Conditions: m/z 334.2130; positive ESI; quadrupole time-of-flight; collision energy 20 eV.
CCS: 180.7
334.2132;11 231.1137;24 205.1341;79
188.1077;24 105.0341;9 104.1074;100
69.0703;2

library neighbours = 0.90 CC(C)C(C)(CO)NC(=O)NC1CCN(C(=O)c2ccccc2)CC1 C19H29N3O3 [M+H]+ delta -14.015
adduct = [M+H]+
formula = C18H27N3O3
fragments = 231.1137 C13H15N2O2+; 205.1341 C12H17N2O+; 188.1077 C12H14NO+; 105.0341 C7H5O+; 104.1074 C5H14NO+
groups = amide, alcohol, urea, benzene ring, piperidine
smiles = CC(C)C(CO)NC(=O)NC1CCN(C(=O)c2ccccc2)CC1
